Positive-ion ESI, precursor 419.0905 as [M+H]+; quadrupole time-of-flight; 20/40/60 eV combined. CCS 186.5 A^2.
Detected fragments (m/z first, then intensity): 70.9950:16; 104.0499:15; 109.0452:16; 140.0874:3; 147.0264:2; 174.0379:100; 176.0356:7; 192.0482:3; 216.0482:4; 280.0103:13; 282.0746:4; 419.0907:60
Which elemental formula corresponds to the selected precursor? C20H20FN2O3S2+
Loss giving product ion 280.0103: C8H10FN
Proposed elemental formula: C20H19FN2O3S2
Predicted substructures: amide; sulfone; benzene ring; thiazole; aryl fluoride
Assigned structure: CN(Cc1cccc(F)c1)C(=O)CS(=O)(=O)Cc1csc(-c2ccccc2)n1
